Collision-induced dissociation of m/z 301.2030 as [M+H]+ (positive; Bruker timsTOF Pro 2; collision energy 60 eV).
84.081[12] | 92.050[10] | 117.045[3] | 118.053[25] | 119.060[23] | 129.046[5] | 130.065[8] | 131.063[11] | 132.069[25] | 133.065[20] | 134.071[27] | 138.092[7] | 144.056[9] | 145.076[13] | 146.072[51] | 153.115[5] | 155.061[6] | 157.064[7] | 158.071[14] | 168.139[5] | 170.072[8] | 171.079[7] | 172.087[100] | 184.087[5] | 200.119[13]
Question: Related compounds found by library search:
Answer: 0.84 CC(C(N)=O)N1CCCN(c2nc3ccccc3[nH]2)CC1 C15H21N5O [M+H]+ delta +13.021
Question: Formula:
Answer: C17H24N4O
Question: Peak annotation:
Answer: 172.087 C10H10N3+; 146.072 C8H8N3+; 134.071 C7H8N3+
Question: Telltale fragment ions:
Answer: 84.081 = tetrahydropyridinium (piperidine type)
Question: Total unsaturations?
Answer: 8
Question: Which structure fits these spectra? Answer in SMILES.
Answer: CC(C)(C)C(=O)NC1CCCN(c2nc3ccccc3[nH]2)C1
